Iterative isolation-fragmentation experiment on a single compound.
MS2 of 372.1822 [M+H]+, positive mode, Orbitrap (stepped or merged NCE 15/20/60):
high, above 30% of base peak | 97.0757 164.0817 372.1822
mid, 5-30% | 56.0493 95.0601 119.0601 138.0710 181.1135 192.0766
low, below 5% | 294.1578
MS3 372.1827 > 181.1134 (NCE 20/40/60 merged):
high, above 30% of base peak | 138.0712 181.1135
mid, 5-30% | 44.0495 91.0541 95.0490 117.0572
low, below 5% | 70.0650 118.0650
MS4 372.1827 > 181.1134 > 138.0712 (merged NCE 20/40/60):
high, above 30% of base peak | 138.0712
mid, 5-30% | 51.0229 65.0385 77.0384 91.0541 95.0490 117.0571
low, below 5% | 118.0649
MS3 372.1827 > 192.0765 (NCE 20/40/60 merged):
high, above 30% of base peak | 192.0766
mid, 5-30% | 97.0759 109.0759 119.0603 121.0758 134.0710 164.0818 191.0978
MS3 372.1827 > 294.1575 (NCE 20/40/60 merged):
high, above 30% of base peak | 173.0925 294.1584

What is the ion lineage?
C19H23FN5O2+ -(C9H9N3O2)-> C10H14FN2+ -(C2H5N)-> C8H9FN+
C19H23FN5O2+ -(C10H13FN2)-> C9H10N3O2+
{"formula": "C19H22FN5O2", "smiles": "O=C(Cn1cc2c(n1)CCCNC2=O)N1CCN(c2ccccc2F)CC1"}
